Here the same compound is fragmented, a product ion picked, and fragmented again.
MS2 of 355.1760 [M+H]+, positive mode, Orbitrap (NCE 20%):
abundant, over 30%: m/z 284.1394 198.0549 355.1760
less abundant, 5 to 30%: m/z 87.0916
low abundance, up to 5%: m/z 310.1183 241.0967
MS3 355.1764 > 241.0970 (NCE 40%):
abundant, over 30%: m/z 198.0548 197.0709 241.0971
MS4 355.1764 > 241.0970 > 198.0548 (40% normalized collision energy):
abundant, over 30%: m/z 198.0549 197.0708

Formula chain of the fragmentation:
C19H23N4O3+ -(C5H10N2O)-> C14H13N2O2+ -(C2H5N)-> C12H8NO2+
Formula	C19H22N4O3
Smiles	CCNC(=O)N1CCN(C(=O)c2cnccc2Oc2ccccc2)CC1
